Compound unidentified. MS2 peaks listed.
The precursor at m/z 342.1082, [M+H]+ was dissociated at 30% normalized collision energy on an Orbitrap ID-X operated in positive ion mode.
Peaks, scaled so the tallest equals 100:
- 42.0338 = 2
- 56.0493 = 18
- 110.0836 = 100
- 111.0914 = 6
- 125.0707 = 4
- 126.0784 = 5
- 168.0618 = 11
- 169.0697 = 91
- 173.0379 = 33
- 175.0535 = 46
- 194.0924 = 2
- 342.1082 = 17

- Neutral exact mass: 341.1010
- Chemical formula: C15H17F2N3O2S
- Structure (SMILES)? Cc1nn(C)c(C)c1S(=O)(=O)N1CCCc2cc(F)c(F)cc21
- Name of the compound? 6,7-difluoro-1-[(1,3,5-trimethyl-1H-pyrazol-4-yl)sulfonyl]-1,2,3,4-tetrahydroquinoline
